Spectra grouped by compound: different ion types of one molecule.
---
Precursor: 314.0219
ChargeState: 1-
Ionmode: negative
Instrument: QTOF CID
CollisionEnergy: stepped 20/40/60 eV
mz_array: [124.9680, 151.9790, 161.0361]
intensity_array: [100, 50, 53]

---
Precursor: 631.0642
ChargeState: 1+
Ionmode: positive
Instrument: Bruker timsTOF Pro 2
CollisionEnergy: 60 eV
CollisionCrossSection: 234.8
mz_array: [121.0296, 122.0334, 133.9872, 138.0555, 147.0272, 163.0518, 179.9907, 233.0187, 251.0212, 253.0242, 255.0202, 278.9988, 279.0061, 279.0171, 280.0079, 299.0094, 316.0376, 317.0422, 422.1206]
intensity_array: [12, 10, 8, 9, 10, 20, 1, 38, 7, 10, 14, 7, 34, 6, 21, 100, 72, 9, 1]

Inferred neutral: 315.0292 from 314.0219 as [M-H]-, 315.0285 from 631.0642 as [2M+H]+
Q: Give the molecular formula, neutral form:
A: C12H8F3N3O2S
Q: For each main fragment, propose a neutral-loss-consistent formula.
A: from the [M-H]- precursor, 161.0361 C8H5N2O2-; 151.9790 C4HF3NS-
Q: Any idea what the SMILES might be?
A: C(N)(=O)c1ccc(NC(=O)c2scnc2C(F)(F)F)cc1
Q: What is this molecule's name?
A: N-(4-carbamoylphenyl)-4-(trifluoromethyl)-1,3-thiazole-5-carboxamide
